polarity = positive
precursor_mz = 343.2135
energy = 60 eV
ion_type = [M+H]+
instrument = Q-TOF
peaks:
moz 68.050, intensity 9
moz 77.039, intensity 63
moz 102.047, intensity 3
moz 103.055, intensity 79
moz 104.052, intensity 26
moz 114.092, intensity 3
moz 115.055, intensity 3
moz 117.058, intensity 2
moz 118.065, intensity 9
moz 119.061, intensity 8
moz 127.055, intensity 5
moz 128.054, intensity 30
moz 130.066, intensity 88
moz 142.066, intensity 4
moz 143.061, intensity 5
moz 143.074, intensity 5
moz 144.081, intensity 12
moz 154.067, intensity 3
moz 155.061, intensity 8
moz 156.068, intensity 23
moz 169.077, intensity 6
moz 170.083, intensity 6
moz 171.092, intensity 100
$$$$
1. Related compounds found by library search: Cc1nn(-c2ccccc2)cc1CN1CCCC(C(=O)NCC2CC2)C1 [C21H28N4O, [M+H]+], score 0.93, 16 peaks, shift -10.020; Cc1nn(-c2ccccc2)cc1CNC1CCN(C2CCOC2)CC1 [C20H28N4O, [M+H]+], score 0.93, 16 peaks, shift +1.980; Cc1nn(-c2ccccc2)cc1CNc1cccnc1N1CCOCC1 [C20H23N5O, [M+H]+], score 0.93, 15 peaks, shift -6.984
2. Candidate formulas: C16H27FN4O3 (-1.4 ppm), C19H26N4O2 (+1.9 ppm), C16H30ClF3N2 (+3.7 ppm), C9H30N10S2 (-10.0 ppm); 35 CHNOPSFCl formulas within 10 ppm
3. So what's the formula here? C19H26N4O2
4. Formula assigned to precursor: C19H27N4O2+
5. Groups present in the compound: amide; methoxy; tertiary amine; benzene ring; pyrrolidine; pyrazole
6. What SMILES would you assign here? CNC(=O)C1(COC)CCCN1Cc1cn(-c2ccccc2)nc1C
